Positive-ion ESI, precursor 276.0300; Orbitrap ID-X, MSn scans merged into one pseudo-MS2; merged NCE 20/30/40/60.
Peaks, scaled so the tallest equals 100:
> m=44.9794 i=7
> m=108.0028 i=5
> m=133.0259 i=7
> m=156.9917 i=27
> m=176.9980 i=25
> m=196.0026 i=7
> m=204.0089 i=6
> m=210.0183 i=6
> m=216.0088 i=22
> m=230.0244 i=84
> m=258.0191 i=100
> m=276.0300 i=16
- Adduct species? [M+H]+
- So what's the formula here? C11H8F3NO2S
- Proposed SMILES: O=C(O)CCc1nc2cc(C(F)(F)F)ccc2s1
- What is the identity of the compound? 3-[5-(trifluoromethyl)-1,3-benzothiazol-2-yl]propanoic acid
